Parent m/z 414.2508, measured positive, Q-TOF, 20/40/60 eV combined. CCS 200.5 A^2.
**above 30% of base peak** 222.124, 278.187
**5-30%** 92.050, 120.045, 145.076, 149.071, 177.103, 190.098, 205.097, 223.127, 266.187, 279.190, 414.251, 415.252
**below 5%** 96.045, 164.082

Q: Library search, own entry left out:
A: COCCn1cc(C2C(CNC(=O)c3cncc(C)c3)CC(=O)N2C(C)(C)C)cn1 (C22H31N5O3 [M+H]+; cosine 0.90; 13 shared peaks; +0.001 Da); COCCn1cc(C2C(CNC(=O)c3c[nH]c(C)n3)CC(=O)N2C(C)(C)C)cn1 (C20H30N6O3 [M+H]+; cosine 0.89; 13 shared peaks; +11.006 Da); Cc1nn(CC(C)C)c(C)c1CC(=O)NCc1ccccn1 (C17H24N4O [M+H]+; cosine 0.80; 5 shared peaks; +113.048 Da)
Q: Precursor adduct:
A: [M+H]+
Q: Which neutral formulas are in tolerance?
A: C22H31N5O3 (+2.0 ppm), C15H36FN7OS2 (+6.9 ppm), C19H32F5N3O (-7.3 ppm); 54 CHNOPSFCl formulas within 10 ppm
Q: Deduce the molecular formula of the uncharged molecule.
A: C22H31N5O3
Q: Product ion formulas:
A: 278.187 C15H24N3O2+; 222.124 C11H16N3O2+; 149.071 C8H9N2O+; 120.045 C7H6NO+; 92.050 C6H6N+
Q: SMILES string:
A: COCCn1cc(C2C(CNC(=O)c3cccc(C)n3)CC(=O)N2C(C)(C)C)cn1
